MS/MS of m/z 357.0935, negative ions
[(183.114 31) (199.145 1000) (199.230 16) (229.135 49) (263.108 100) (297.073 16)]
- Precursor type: [M-H]-
- Exact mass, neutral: 358.1010
- What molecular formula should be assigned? C12H20F2N2O6S
- Major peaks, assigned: 263.108 C10H19N2O4S-; 199.145 C10H19N2O2-; 183.114 C9H15N2O2-
- Putative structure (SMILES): O=C(NCC1CCN(S(=O)(=O)C(F)F)CC1)C(C)(OC)C(=O)O
- MS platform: Bruker timsTOF Pro 2
- Collision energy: 20 eV
- Collision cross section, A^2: 171.6
